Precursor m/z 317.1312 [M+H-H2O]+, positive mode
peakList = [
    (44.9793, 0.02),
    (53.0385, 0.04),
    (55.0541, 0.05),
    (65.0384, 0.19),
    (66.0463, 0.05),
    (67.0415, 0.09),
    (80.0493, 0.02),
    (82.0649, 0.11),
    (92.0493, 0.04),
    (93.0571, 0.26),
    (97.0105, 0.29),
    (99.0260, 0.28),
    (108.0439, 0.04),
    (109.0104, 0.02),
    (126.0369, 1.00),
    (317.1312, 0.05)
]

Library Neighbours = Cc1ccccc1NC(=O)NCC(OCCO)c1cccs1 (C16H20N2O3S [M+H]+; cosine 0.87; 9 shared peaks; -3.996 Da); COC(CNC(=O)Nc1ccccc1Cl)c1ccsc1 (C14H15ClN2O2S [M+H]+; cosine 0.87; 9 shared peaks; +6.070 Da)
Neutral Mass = 334.1351
Formula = C17H22N2O3S
Fragments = 126.0369 C6H8NS+; 99.0260 C5H7S+; 97.0105 C5H5S+; 93.0571 C6H7N+; 82.0649 C5H8N+; 66.0463 C5H6+; 65.0384 C5H5+; 55.0541 C4H7+
Smiles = CCCCOc1ccc(NC(=O)NCC(O)c2cccs2)cc1
Instrument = Orbitrap ID-X, MSn scans merged into one pseudo-MS2
Collision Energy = stepped or merged NCE 20/30/40/60
